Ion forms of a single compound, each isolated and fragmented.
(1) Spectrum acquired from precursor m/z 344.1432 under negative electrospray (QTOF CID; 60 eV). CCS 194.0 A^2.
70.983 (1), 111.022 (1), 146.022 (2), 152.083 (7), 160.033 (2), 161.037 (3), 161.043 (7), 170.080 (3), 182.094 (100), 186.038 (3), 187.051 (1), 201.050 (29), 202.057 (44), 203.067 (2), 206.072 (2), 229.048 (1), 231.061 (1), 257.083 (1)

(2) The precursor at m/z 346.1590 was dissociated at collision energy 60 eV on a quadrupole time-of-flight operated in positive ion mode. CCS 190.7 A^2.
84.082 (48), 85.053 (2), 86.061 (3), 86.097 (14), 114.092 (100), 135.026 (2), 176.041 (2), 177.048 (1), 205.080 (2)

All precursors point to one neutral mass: 345.1505 from 344.1432 as [M-H]-, 345.1517 from 346.1590 as [M+H]+.
- Formula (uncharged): C18H23N3O2S
- Fragmentation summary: from the [M+H]+ precursor, 114.092 C6H12NO+, 86.097 C5H12N+, 86.061 C4H8NO+, 84.082 C5H10N+
- Propose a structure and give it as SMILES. CCc1ccc(-c2csc(NC(=O)C3COCCN3CC)n2)cc1
